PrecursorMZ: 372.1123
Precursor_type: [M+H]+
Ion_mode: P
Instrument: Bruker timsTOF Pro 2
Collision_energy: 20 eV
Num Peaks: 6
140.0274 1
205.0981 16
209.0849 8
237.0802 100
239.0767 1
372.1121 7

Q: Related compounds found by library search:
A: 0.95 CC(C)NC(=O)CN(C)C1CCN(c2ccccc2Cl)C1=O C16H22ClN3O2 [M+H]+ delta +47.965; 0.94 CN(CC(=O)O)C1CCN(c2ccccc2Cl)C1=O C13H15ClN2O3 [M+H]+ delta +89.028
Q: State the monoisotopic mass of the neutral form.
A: 371.1037
Q: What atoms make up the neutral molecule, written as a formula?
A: C19H18ClN3O3
Q: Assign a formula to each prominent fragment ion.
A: 237.0802 C12H14ClN2O+, 209.0849 C11H14ClN2+
Q: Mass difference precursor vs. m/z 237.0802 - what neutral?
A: C7H5NO2
Q: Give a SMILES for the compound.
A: CN(Cc1cc(-c2ccco2)on1)C1CCN(c2ccccc2Cl)C1=O
Q: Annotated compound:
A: 1-(2-chlorophenyl)-3-({[5-(furan-2-yl)-1,2-oxazol-3-yl]methyl}(methyl)amino)pyrrolidin-2-one
